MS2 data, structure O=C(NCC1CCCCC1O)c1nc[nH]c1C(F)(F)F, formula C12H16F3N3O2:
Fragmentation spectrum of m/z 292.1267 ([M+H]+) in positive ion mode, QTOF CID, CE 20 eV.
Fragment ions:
peak 95.0860 / 221 <C7H11+> | peak 163.0118 / 202 <C5H2F3N2O+> | peak 180.0385 / 999 <C5H5F3N3O+> | peak 192.0383 / 362 <C6H5F3N3O+> | peak 274.1162 / 820 <C12H15F3N3O+> | peak 292.1265 / 102 <C12H17F3N3O2+>
CCS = 160.5
